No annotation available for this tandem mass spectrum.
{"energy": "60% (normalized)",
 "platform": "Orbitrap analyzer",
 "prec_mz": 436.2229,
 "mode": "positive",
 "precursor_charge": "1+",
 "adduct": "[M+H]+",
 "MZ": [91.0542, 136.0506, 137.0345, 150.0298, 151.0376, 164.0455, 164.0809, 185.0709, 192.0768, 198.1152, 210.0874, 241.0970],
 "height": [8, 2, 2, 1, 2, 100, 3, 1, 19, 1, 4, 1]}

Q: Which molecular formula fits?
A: C25H29N3O4
Q: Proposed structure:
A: CC(C)OCCCN1CC2=C(C1=O)C(c1ccc(OCc3ccccc3)cc1)NC(=O)N2
